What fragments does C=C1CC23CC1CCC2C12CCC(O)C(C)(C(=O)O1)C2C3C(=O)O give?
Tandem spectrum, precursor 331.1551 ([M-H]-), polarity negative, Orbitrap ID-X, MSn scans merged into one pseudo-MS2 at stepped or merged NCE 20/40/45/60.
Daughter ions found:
- w (up to 5%): 269.1173 [C17H17O3-], 169.1021 [C13H13-], 157.1021 [C12H13-]
- m (5 to 30%): 287.1636 [C18H23O3-], 269.1533 [C18H21O2-], 243.1742 [C17H23O-], 225.1641 [C17H21-], 225.1278 [C16H17O-], 145.0658 [C10H9O-], 73.0291 [C3H5O2-], 43.0187 [C2H3O-], 41.0030 [C2HO-]
- s (over 30%): 331.1524 [C19H23O5-], 257.1171 [C16H17O3-], 213.1278 [C15H17O-]
